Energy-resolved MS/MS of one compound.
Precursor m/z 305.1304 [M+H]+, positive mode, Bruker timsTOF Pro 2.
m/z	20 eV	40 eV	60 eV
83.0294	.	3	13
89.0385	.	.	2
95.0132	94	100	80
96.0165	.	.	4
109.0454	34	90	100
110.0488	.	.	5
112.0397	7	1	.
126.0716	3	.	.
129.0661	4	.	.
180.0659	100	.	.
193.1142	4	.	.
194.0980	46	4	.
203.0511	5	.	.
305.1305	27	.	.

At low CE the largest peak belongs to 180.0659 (C9H10NO3+); by high CE, 109.0454 (C7H6F+) is largest.
fragments: 194.0980 C11H13FNO+; 180.0659 C9H10NO3+; 109.0454 C7H6F+; 95.0132 C5H3O2+
formula: C16H17FN2O3
smiles: O=C(CCCNC(=O)c1ccco1)NCc1ccc(F)cc1
name: N-[(4-fluorophenyl)methyl]-4-[(furan-2-yl)formamido]butanamide
